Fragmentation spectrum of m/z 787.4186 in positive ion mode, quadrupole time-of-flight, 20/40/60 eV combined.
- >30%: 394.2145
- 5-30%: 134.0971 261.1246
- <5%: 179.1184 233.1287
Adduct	[2M+H]+
Neutral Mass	393.2052
Formula	C23H27N3O3
Groups	amide, lactam, benzene ring
Smiles	CCc1ccccc1N1CC(C(=O)Nc2ccc(CC(=O)N(C)C)cc2)CC1=O
Name	N-{4-[(dimethylcarbamoyl)methyl]phenyl}-1-(2-ethylphenyl)-5-oxopyrrolidine-3-carboxamide
